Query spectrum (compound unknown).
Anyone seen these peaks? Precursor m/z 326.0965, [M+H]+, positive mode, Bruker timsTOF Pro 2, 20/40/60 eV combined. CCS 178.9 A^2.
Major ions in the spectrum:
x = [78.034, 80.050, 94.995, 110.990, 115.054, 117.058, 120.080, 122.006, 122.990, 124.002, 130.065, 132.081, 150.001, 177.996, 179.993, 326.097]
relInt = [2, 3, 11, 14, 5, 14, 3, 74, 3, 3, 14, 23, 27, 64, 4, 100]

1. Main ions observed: 177.996 C8H4NO2S+, 150.001 C7H4NOS+, 132.081 C9H10N+, 130.065 C9H8N+, 122.006 C6H4NS+
2. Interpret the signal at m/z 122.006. C6H4NS+
3. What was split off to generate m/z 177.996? C9H12N2
4. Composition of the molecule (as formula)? C17H15N3O2S
5. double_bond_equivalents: 12
6. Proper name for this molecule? 3-{1-[5-(thiophen-2-yl)-1,3-oxazole-4-carbonyl]pyrrolidin-2-yl}pyridine
7. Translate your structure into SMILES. O=C(c1ncoc1-c1cccs1)N1CCCC1c1cccnc1
